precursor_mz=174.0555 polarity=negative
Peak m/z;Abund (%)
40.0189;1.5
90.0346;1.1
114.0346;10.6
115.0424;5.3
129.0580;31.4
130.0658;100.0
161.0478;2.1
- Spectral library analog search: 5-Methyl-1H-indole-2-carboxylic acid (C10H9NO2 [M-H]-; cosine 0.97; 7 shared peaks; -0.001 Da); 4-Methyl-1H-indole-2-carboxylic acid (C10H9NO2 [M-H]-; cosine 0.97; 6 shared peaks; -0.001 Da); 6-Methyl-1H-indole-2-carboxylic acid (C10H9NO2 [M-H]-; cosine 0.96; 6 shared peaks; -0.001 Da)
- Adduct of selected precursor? [M-H]-
- From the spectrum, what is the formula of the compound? C10H9NO2
- What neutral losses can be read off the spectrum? CO2 (carbon dioxide) to 130.0658
- Functional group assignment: carboxylic acid; benzene ring; indole
- SMILES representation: Cc1cccc2cc(C(=O)O)[nH]c12
- Instrument: Orbitrap ID-X
- Collision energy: NCE 60%
